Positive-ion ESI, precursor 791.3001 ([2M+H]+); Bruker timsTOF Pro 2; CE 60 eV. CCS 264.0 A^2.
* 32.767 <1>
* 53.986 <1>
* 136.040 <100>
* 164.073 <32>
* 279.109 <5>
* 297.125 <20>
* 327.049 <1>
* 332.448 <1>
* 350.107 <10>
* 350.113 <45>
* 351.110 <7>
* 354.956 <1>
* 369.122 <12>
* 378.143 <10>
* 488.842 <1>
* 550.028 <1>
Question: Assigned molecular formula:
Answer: C19H20F3N3O3
Question: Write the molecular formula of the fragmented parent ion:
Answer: C38H41F6N6O6+
Question: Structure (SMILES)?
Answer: CCOc1nc(C)ccc1C(=O)Nc1cc(C(=O)NCC(F)(F)F)ccc1C
